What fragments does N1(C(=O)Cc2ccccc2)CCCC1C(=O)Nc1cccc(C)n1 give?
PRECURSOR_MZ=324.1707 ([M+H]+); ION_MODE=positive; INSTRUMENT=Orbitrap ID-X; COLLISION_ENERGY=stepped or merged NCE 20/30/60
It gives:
(70.0648,100)
(188.1070,29)
(91.0539,16)
(324.1701,11)
(216.1021,11)
(109.0757,6)
(306.1608,4)
(209.1074,2)
